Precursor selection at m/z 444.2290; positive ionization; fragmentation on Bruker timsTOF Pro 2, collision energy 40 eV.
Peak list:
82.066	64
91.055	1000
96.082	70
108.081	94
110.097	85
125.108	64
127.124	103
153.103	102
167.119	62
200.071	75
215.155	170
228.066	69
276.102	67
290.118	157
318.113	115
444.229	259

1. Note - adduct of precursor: [M+H]+
2. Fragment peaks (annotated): 318.113 C20H16NO3+; 215.155 C14H19N2+; 91.055 C7H7+
3. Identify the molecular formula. C27H29N3O3
4. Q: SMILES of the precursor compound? c1ccc(Oc2ccc(OCC(=O)N3CCC4(CCN(Cc5ccccc5)C4)C3)cc2)nc1
